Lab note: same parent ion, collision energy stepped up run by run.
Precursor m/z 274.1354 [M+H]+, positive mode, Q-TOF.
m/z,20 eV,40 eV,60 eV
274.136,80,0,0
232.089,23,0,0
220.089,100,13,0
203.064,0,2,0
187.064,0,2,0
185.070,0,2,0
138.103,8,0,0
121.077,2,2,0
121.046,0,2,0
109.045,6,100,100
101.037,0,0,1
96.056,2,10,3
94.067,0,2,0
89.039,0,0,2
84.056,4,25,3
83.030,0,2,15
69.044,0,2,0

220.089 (C11H11FN3O+) dominates at low energy and 109.045 (C7H6F+) at high energy.
fragments: 232.089 C12H11FN3O+; 220.089 C11H11FN3O+; 109.045 C7H6F+; 84.056 C3H6N3+
formula: C15H16FN3O
name: N-[1-(cyclopropylmethyl)-1H-pyrazol-4-yl]-2-(2-fluorophenyl)acetamide
smiles: O=C(Cc1ccccc1F)Nc1cnn(CC2CC2)c1
